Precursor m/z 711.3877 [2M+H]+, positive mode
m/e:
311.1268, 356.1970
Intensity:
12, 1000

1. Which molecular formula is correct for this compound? C20H25N3O3
2. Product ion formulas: 356.1970 C20H26N3O3+
3. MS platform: Bruker timsTOF Pro 2
4. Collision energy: 20 eV
5. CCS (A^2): 270.1
